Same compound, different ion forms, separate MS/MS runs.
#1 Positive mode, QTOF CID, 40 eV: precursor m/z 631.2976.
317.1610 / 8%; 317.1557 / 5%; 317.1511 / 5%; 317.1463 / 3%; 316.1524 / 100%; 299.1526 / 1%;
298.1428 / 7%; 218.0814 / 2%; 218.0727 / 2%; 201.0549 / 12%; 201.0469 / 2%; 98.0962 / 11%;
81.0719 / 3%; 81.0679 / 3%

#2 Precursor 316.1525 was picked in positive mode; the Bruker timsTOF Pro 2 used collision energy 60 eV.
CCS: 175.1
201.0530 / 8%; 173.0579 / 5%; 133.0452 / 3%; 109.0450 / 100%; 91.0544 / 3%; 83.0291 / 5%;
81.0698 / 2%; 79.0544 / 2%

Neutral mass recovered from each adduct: 315.1452 from 631.2976 as [2M+H]+; 315.1452 from 316.1525 as [M+H]+.
1. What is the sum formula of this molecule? C16H20F3NO2
2. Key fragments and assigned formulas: from the [2M+H]+ precursor, 316.1524 C16H21F3NO2+; 98.0962 C6H12N+
3. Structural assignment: O=C(NC1CCCC1CO)c1ccc(CCC(F)(F)F)cc1
